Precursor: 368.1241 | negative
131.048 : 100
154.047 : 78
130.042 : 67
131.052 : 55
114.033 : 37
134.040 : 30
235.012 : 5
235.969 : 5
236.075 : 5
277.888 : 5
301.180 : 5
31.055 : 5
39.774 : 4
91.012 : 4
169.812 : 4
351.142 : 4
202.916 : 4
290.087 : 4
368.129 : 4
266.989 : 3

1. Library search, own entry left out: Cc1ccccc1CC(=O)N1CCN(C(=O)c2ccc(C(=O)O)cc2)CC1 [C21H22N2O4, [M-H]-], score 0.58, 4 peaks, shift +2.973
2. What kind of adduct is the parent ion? [M-H]-
3. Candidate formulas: C17H18F3N3O3 (+3.7 ppm), C18H24ClNO5 (-7.9 ppm), C25H20ClN (+8.0 ppm); 92 CHNOPSFCl formulas within 10 ppm
4. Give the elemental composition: C17H18F3N3O3
5. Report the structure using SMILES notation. O=C(NCC(F)(F)c1cccc(F)c1)Nc1cc(C2CCOCC2)on1
6. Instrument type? Bruker timsTOF Pro 2
7. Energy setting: 60 eV
8. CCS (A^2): 197.0
